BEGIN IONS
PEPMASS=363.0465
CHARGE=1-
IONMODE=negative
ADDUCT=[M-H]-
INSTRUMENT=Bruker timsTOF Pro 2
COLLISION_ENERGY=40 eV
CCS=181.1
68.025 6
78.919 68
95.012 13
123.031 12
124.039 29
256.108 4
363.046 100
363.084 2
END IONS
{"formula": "C15H17BrN4O2", "smiles": "O=C(NCC1(c2cccc(Br)c2)CCOCC1)c1c[nH]nn1"}
